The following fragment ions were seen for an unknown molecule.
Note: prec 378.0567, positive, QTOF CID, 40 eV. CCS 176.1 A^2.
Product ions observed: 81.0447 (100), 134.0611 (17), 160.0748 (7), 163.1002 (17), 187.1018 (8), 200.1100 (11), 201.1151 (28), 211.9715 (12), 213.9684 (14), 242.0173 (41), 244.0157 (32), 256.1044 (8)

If [M+H]+ is correct, the neutral compound is 378.0567 - 1.0073 = 377.0494 Da.
Elemental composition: C15H16BrN5O2, +1.8 ppm, RDBE 10.
How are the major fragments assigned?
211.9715 C8H7BrNO+, loss of C7H10N4O
200.1100 C13H14NO+, loss of C2H3BrN4O
The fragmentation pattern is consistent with CC1CN(C(=O)C2(n3cnnn3)CC2)c2cc(Br)c(C)cc2O1, formula C15H16BrN5O2.
